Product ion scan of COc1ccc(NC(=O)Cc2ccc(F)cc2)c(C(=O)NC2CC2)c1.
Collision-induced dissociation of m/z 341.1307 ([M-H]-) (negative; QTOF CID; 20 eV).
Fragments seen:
(135.0253,0.074) [C8H4FO-]
(161.0360,0.020) [C8H5N2O2-]
(190.0745,0.107) [C10H10N2O2-]
(205.0980,1.000) [C11H13N2O2-]
(231.0768,0.024) [C12H11N2O3-]
(341.1309,0.196) [C19H18FN2O3-]
CCS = 185.1
